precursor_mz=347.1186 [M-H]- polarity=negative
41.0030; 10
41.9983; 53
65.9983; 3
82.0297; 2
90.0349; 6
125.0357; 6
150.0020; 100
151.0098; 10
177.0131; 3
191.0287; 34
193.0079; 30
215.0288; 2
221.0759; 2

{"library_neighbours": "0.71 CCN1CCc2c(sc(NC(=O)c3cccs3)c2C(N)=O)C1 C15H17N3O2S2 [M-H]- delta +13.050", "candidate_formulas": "C16H17F5N2O (-0.7 ppm), C16H20N4O3S (+0.8 ppm), C13H21FN4O4S (-2.5 ppm), C13H18F2N4O5 (+3.9 ppm), C15H24O7S (+4.6 ppm); 44 CHNOPSFCl formulas within 5 ppm", "formula": "C16H20N4O3S", "smiles": "Cc1cc(C(=O)Nc2sc3c(c2C(N)=O)CCN(C(C)C)C3)no1", "instrument": "Orbitrap ID-X", "collision_energy": "NCE 60%"}
